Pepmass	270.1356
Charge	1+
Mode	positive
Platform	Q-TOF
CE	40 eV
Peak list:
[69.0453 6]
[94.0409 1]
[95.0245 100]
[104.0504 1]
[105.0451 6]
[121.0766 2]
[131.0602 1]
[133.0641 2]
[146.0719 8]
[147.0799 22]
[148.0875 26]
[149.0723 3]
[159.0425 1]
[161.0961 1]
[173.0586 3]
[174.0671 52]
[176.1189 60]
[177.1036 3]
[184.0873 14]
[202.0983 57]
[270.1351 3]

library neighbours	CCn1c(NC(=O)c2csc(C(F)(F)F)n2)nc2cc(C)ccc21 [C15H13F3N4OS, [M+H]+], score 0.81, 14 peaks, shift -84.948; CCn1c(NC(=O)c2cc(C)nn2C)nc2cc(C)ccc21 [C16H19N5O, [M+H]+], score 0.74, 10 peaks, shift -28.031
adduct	[M+H]+
formula	C14H15N5O
precursor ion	C14H16N5O+
fragments	202.0983 C11H12N3O+, 176.1189 C10H14N3+, 95.0245 C4H3N2O+
smiles	CCn1c(NC(=O)c2cc[nH]n2)nc2cc(C)ccc21
name	N-(1-ethyl-5-methyl-1H-1,3-benzodiazol-2-yl)-1H-pyrazole-3-carboxamide
